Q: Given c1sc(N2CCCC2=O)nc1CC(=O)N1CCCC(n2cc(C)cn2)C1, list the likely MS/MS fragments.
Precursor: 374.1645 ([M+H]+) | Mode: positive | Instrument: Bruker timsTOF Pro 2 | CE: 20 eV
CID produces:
374.165 | 89 "C18H24N5O2S+"
292.112 | 5 "C14H18N3O2S+"
209.039 | 100
166.135 | 56 "C9H16N3+"
84.082 | 5 "C5H10N+"
Ion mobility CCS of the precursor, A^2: 186.6
